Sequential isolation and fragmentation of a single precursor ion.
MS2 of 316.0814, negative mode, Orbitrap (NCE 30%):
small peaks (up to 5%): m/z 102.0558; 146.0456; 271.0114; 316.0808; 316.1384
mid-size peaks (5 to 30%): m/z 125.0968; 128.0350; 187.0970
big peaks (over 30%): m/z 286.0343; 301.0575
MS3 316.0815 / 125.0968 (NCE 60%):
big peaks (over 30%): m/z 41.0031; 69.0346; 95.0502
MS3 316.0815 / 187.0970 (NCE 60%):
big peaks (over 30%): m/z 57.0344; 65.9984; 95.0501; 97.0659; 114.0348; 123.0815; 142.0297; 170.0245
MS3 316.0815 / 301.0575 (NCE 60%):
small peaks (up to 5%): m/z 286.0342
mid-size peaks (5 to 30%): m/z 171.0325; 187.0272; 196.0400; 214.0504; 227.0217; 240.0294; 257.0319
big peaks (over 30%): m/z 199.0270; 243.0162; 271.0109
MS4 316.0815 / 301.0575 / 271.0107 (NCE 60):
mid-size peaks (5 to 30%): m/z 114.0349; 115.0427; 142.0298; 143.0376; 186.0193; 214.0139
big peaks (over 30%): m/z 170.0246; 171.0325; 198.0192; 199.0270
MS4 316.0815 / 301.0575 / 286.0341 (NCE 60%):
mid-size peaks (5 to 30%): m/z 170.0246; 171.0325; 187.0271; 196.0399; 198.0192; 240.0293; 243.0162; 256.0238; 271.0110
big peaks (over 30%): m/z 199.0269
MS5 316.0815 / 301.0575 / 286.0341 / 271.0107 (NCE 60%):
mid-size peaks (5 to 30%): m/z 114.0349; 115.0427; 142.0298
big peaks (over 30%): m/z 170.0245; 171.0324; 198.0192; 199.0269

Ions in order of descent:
C16H14NO6-, minus CH3 gives C15H11NO6-, minus C2H6 gives C13H5NO6-
C16H14NO6-, minus CH3 gives C15H11NO6-, minus CH3 gives C14H8NO6-, minus CH3 gives C13H5NO6-
adduct: [M-H]-
formula: C16H15NO6
name: buxifoliadine-H
smiles: COc1c(O)ccc2c(=O)c3c(O)cc(O)c(OC)c3n(C)c12
